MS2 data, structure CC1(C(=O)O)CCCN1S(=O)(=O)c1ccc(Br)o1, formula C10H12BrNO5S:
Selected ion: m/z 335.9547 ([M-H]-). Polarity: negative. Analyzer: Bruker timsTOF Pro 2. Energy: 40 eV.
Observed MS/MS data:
big peaks: 78.918
mid-size peaks: 144.929; 208.891
Collision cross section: 171.8
